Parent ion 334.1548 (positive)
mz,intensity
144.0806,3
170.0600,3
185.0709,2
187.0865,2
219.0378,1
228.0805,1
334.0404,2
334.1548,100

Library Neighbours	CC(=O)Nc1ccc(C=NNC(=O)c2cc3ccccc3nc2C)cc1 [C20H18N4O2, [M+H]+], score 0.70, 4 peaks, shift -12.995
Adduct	[M+H]+
Formula	C20H19N3O2
Precursor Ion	C20H20N3O2+
Groups	amide, benzene ring, pyridine
Smiles	CCOc1ccccc1C=NNC(=O)c1cc2ccccc2nc1C
Instrument	Orbitrap ID-X
Collision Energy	NCE 20%
